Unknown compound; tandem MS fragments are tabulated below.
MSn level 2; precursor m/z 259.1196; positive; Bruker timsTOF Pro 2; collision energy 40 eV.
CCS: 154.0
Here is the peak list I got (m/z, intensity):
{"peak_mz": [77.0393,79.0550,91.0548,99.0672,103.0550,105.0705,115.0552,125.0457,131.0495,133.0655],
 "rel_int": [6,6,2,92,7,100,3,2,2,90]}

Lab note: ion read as [M+H]+, so M = 259.1196 - 1.0073 = 258.1123 Da.
Mass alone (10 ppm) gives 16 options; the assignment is C13H14N4O2, error +2.5 ppm, RDBE 9.
Reading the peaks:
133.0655 C9H9O+, loss of C4H6N4O
105.0705 C8H9+, loss of C5H6N4O2
103.0550 C8H7+, loss of C5H8N4O2
99.0672 C3H7N4+, loss of C10H8O2
79.0550 C6H7+, loss of C7H8N4O2
77.0393 C6H5+, loss of C7H10N4O2; phenyl
What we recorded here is N-(1-methyl-1H-1,2,4-triazol-5-yl)-3,4-dihydro-2H-1-benzopyran-4-carboxamide, with formula C13H14N4O2 and SMILES Cn1ncnc1NC(=O)C1CCOc2ccccc21.
